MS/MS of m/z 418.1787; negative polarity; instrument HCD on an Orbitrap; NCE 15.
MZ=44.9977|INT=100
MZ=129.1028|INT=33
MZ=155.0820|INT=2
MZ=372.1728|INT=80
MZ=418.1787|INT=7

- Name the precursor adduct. [M+HCOO]-
- Which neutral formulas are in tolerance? C11H26F2N7O3P (+0.6 ppm), C20H24FN3O3 (+0.9 ppm), C18H26F3N3S (+1.5 ppm), C12H31N5O4S2 (-3.3 ppm); 33 CHNOPSFCl formulas within 5 ppm
- Molecular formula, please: C20H24FN3O3
- Annotated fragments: 372.1728 C20H23FN3O3-; 129.1028 C6H13N2O-
- Ring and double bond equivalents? 10
- Can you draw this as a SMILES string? CCCNC(=O)C(C)NC(=O)NCc1cccc(Oc2ccccc2F)c1
